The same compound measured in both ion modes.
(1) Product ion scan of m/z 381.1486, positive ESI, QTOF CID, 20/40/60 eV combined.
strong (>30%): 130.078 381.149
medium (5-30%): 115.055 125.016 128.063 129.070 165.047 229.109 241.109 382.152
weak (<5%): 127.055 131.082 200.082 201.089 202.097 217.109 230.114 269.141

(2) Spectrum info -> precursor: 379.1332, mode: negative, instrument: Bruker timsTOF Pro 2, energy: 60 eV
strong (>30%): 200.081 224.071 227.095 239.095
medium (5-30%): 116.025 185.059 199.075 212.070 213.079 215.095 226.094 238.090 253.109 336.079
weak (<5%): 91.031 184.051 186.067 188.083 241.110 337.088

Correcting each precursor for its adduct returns 380.1413 from 381.1486 as [M+H]+, 380.1405 from 379.1332 as [M-H]-.
FORMULA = C21H21ClN4O
FRAGMENTS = from the [M+H]+ precursor, 229.109 C12H13N4O+; 165.047 C10H10Cl+; 130.078 C10H10+; 129.070 C10H9+; 125.016 C7H6Cl+
NAME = 2-{6-[2-(4-chlorophenyl)pyrrolidin-1-yl]pyridin-3-yl}-6-ethyl-3,4-dihydropyrimidin-4-one
SMILES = c1(Cl)ccc(C2CCCN2c2ccc(-c3nc(CC)cc(=O)[nH]3)cn2)cc1
